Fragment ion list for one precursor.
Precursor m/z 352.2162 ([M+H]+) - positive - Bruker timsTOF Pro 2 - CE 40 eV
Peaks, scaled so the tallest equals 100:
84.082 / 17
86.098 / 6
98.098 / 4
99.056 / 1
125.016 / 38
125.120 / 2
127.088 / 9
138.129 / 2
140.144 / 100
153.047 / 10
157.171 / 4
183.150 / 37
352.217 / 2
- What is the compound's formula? C19H30ClN3O
- In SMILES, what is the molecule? CCC(NC(=O)NC1CCN(CC(C)C)CC1)c1ccc(Cl)cc1
